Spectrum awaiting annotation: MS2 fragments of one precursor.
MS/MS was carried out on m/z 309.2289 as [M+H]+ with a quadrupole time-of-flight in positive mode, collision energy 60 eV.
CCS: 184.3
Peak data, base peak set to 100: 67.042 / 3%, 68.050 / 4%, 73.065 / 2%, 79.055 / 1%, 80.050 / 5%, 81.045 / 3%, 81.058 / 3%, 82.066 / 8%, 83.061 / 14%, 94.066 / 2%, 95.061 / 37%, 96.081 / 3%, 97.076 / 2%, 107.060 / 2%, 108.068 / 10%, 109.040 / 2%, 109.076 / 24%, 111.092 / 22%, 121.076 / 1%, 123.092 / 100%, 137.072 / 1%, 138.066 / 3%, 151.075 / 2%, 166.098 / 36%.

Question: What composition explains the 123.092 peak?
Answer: C7H11N2+
Question: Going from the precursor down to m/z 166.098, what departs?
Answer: C8H17NO
Question: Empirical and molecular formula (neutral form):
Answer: C16H28N4O2
Question: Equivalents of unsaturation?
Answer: 5
Question: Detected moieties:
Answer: urea, morpholine, pyrazole
Question: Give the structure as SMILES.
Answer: CCc1nn(C)cc1CNC(=O)N1CC(C)(C)OC(C)(C)C1
